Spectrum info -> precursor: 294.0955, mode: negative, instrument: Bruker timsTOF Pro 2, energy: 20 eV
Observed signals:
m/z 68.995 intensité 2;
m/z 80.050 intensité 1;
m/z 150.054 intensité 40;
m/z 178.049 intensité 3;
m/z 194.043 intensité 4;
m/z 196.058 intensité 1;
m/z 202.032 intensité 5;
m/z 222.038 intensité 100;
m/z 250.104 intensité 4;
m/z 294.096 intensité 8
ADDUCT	[M-H]-
NEUTRAL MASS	295.1031
PRECURSOR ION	C12H15F3NO4-
FORMULA	C12H16F3NO4
RDBE	4
NAME	1-[(cyclopropylmethoxy)carbonyl]-4-(trifluoromethyl)piperidine-2-carboxylic acid
SMILES	O=C(O)C1CC(C(F)(F)F)CCN1C(=O)OCC1CC1
